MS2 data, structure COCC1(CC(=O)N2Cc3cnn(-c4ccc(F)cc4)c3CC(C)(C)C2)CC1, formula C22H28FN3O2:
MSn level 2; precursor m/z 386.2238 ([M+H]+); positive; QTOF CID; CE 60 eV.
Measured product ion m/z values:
5-30%:
115.055	135.048	148.056	169.077
30-100%:
162.072	172.056 [C11H7FN+]	174.059 [C10H7FN2+]	189.083 [C11H10FN2+]
CCS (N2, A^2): 194.4
